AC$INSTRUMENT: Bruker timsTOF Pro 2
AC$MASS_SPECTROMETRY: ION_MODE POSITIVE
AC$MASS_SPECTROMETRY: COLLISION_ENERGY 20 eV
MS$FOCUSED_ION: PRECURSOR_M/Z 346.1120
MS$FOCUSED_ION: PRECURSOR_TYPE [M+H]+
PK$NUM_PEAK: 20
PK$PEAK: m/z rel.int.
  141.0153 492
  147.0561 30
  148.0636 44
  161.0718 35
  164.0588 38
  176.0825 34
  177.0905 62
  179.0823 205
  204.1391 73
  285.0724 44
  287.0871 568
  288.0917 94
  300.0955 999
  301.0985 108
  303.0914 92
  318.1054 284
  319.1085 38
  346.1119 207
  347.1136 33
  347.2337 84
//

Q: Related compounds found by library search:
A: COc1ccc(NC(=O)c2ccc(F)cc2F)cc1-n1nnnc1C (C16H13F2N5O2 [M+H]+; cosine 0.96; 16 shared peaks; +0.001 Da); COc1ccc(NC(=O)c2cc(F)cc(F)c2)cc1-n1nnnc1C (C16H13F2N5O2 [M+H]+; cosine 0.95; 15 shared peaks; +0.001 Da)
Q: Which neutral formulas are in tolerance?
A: C16H13F2N5O2 (+2.9 ppm), C16H16FN5OS (-3.6 ppm), C15H17F2NO6 (+6.8 ppm); 72 CHNOPSFCl formulas within 10 ppm
Q: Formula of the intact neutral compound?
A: C16H13F2N5O2
Q: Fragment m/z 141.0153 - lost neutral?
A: C9H11N5O
Q: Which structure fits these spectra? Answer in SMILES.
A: COc1ccc(NC(=O)c2ccc(F)c(F)c2)cc1-n1nnnc1C
